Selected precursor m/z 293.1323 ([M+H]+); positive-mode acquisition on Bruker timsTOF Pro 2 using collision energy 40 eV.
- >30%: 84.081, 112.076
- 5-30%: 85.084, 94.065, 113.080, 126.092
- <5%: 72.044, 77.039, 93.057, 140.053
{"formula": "C15H20N2O2S", "diagnostic_ions": "84.081 = tetrahydropyridinium (piperidine type)", "groups": "amide, thioether, benzene ring, piperidine", "smiles": "CSc1ccccc1NC(=O)C1CCN(C(C)=O)CC1"}
